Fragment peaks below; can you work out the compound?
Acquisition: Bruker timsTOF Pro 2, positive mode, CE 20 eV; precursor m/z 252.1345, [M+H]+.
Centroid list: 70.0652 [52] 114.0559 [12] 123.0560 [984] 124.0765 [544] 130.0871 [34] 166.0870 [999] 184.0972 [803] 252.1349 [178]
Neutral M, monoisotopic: 251.1270. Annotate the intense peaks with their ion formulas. 184.0972 C9H14NO3+, 166.0870 C9H12NO2+, 123.0560 C6H7N2O+. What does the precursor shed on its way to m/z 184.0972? C3H4N2. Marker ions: 70.0652 = pyrrolinium (proline/pyrrolidine immonium). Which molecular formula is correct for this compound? C12H17N3O3. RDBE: 6. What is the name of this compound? 2-{1-[3-(1H-pyrazol-1-yl)propanoyl]pyrrolidin-2-yl}acetic acid. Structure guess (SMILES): O=C(O)CC1CCCN1C(=O)CCn1cccn1.
